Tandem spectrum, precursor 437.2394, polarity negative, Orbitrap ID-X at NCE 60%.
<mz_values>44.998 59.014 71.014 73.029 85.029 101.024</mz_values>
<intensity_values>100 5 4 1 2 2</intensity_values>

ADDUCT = [M+HCOO]-
CANDIDATE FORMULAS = C19H36O8 (+0.5 ppm), C15H33ClN8O2 (-0.8 ppm), C23H34ClFN2 (+4.4 ppm); 20 CHNOPSFCl formulas within 5 ppm
FORMULA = C19H36O8
FRAGMENTS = 71.014 C3H3O2-, 59.014 C2H3O2-, 44.998 CHO2-
CLASS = Prenol lipids / Terpene glycosides
GROUPS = alcohol; glycoside
SMILES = C1(CCC(C)O)C(COC2OC(CO)C(O)C(O)C2O)CC(O)CC1(C)C
